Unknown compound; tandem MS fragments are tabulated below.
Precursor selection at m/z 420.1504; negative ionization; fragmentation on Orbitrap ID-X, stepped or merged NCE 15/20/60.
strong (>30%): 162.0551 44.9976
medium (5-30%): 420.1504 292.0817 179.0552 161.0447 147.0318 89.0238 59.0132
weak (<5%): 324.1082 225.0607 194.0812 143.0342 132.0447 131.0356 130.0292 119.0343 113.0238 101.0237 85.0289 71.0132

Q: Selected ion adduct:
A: [M+HCOO]-
Q: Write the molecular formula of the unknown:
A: C16H25NO9
Q: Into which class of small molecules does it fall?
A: Organooxygen compounds
Q: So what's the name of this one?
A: Simmondsin
Q: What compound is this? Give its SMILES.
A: COC1CC(OC2OC(CO)C(O)C(O)C2O)C(=CC#N)C(O)C1OC
Q: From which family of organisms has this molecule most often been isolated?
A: Simmondsiaceae
